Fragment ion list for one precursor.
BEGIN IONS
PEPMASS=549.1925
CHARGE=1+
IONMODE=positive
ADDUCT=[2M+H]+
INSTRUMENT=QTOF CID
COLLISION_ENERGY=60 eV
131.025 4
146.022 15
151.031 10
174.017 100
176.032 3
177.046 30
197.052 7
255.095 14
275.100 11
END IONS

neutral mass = 274.0929
precursor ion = C24H27F6N4O4+
fragments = 275.100 C12H14F3N2O2+; 197.052 C9H7F2N2O+; 177.046 C9H6FN2O+; 174.017 C7H3F3NO+; 146.022 C6H3F3N+
formula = C12H13F3N2O2
rdbe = 6
groups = amide; pyridine; morpholine; trifluoromethyl
smiles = CC1COCCN1C(=O)c1cccnc1C(F)(F)F
